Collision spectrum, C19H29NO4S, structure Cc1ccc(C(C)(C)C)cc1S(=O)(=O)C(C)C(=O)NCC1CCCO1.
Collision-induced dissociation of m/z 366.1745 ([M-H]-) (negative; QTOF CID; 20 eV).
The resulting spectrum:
211.080   10 C11H15O2S-; 239.112   100 C13H19O2S-; 246.187   97; 302.213   2; 366.175   33 C19H28NO4S-
CCS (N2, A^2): 190.2
